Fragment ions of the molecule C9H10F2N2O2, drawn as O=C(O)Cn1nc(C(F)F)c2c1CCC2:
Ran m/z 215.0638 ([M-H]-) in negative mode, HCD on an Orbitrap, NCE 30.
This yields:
90.0347 : 0.19
131.0613 : 1.00
149.0519 : 0.02
151.0676 : 0.67
